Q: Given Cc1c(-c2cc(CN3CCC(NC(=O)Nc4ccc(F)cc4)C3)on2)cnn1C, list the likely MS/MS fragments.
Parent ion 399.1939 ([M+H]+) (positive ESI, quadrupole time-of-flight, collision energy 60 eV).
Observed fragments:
# low abundance [below 5%]
67.043, 70.066, 110.072, 121.077, 134.068
# less abundant [5-30%]
80.050, 99.092, 122.071, 125.072, 148.088
# abundant [above 30% of base peak]
82.066
CCS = 208.0
